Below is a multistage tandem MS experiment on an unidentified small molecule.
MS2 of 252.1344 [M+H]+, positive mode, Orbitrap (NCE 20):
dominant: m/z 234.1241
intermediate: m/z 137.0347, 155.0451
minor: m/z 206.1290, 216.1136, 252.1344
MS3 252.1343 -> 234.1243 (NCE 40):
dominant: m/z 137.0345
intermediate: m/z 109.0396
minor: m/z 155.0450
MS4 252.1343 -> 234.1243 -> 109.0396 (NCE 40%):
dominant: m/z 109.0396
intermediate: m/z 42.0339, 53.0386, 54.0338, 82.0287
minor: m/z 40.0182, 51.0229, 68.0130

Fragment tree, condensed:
C12H18N3O3+ -(H2O)-> C12H16N3O2+ -(C7H11NO)-> C5H5N2O+
Question: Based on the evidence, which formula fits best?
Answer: C12H17N3O3
Question: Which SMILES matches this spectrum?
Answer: CC1CCN(C(=O)c2c(C(=O)O)cnn2C)CC1
